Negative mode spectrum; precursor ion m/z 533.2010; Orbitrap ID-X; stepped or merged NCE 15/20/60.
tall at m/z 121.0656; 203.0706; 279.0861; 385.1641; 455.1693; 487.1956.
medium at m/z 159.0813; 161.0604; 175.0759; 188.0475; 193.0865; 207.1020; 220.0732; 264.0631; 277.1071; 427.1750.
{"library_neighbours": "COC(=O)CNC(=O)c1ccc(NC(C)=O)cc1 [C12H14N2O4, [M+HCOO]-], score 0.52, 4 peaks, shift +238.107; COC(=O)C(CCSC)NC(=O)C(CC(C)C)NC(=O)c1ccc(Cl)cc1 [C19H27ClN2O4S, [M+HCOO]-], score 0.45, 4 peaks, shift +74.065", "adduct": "[M+HCOO]-", "candidate_formulas": "C20H36ClF2N2O5P (+2.0 ppm), C26H32O9 (-3.8 ppm), C23H35ClFN2O4P (+4.3 ppm), C23H34F6S2 (+4.5 ppm), C21H31F3N6S2 (+5.0 ppm); 141 CHNOPSFCl formulas within 5 ppm", "formula": "C26H32O9", "precursor_ion": "C27H33O11-", "fragments": "487.1956 C26H31O9-, 455.1693 C25H27O8-, 279.0861 C14H15O6-, 203.0706 C12H11O3-, 121.0656 C8H9O-", "neutral_losses": "CH2O2 (formic acid from the adduct) to 487.1956", "class": "Lipids and lipid-like molecules > Steroids and steroid derivatives > Steroid lactones", "groups": "ester; lactone; ketone; alcohol; methoxy", "name": "Terretonin", "smiles": "C=C1CC2(O)C3(C)CCC(=O)C(C)(C)C3=C(O)C(=O)C2(C)C2C(=O)OC(C)(C(=O)OC)C(=O)C12C", "main_genus": "Aspergillus"}
